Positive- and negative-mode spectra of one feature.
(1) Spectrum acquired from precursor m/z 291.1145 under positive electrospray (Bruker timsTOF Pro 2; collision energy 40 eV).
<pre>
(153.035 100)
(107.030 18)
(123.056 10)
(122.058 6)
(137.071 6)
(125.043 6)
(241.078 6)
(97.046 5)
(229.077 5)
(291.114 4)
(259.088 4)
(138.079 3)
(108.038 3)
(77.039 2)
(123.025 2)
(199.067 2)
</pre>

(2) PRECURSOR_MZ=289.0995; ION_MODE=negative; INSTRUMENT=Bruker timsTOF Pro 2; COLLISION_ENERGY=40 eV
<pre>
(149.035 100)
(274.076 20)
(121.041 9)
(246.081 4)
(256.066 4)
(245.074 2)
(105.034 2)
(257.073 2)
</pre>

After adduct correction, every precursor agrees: 290.1072 from 291.1145 as [M+H]+; 290.1068 from 289.0995 as [M-H]-.
Question: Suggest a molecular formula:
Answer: C15H15FN2O3
Question: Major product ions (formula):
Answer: from the [M-H]- precursor, 274.076 C14H11FN2O3-, 256.066 C14H9FN2O2-, 246.081 C13H11FN2O2-, 149.035 C7H5N2O2-, 121.041 C6H5N2O-
Question: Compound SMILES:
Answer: COc1ccc(NC(=O)c2ccc(CO)c(F)c2)c(C)n1
